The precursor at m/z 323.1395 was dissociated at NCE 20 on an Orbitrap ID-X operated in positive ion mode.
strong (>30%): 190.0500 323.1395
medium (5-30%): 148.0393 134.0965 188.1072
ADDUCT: [M+H]+
NEUTRAL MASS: 322.1317
FORMULA: C19H18N2O3
PRECURSOR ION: C19H19N2O3+
RDBE: 12
SMILES: O=C(CCn1c(=O)oc2ccccc21)N1CCc2ccccc2C1
NAME: 3-(3-(3,4-dihydroisoquinolin-2(1H)-yl)-3-oxopropyl)benzo[d]oxazol-2(3H)-one
